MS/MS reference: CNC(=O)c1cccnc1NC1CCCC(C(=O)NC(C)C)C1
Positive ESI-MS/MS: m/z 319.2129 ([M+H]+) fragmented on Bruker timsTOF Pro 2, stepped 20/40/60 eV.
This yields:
low	79.055 [C6H7+] 185.107 [C12H13N2+]
mid	81.070 [C6H9+] 83.086 [C6H11+] 86.060 [C4H8NO+] 93.045 [C5H5N2+] 152.083 [C7H10N3O+] 168.139 [C10H18NO+] 175.051 183.093 [C12H11N2+] 201.103 [C12H13N2O+] 270.160 [C16H20N3O+]
high	121.041 [C6H5N2O+] 229.098 [C13H13N2O2+] 288.171 [C16H22N3O2+] 319.213 [C17H27N4O2+]
Ion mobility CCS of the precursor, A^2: 179.6
